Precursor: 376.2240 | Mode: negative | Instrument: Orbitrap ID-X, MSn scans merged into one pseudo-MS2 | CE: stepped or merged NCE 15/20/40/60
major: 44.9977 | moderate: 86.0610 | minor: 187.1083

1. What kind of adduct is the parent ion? [M+HCOO]-
2. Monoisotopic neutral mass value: 331.2260
3. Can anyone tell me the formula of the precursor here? C20H30N3O4-
4. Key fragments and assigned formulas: 86.0610 C4H8NO-
5. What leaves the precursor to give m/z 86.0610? C16H22N2O3
6. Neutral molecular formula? C19H29N3O2
7. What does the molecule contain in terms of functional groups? tertiary amine; urea; benzene ring; pyrrolidine
8. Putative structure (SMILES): CCCN1CCC(CNC(=O)NC(C)C2COc3ccccc32)C1
